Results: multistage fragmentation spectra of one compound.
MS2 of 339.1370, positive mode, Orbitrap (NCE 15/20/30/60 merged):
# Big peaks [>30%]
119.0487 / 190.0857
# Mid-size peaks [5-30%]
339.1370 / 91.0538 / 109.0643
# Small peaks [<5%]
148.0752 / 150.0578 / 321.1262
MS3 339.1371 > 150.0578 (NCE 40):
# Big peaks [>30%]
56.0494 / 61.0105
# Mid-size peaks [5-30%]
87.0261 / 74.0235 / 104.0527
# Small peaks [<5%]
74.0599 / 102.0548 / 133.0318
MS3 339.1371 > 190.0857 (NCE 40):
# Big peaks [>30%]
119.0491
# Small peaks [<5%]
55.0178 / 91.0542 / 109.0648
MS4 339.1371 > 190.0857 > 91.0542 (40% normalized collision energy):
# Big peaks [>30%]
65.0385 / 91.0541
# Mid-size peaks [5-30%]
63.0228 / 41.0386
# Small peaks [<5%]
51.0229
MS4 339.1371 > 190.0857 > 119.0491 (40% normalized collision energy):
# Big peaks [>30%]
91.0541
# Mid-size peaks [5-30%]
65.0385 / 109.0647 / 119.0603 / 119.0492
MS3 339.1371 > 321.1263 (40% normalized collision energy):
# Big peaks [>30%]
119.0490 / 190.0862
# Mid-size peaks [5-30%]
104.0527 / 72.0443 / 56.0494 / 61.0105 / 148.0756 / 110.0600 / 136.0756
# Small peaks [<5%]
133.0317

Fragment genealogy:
C16H23N2O4S+ -(C11H11NO2)-> C5H12NO2S+
C16H23N2O4S+ -(C5H11NO2S)-> C11H12NO2+ -(C4H5NO2)-> C7H7+
C16H23N2O4S+ -(C5H11NO2S)-> C11H12NO2+ -(C3H5NO)-> C8H7O+
C16H23N2O4S+ -(H2O)-> C16H21N2O3S+
- The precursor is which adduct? [M+H]+
- Formula: C16H22N2O4S
- Which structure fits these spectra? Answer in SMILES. C(CSC)C(NC(=O)CCNC(=O)c1ccc(C)cc1)C(=O)O
